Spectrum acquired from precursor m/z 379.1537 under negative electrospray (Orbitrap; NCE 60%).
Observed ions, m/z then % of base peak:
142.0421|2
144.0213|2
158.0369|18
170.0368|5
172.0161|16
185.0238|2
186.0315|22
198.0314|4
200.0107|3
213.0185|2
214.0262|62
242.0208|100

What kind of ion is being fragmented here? [M-H]-. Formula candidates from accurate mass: C17H29ClO7 (+2.1 ppm), C12H25F4N4O3P (+2.5 ppm), C23H24O5 (-3.7 ppm); 50 CHNOPSFCl formulas within 5 ppm. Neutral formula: C23H24O5. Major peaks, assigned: 242.0208 C13H6O5-; 214.0262 C12H6O4-; 198.0314 C12H6O3-. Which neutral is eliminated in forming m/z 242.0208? C10H17. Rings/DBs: 12. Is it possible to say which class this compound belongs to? Organoheterocyclic compounds > Benzopyrans > 1-benzopyrans. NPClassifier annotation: Shikimates and Phenylpropanoids; Xanthones. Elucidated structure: CC(C)=CCCC(C)=CCOc1ccc2oc3cc(O)cc(O)c3c(=O)c2c1. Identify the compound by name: 7-[(2E)-3,7-dimethylocta-2,6-dienoxy]-1,3-dihydroxyxanthen-9-one.
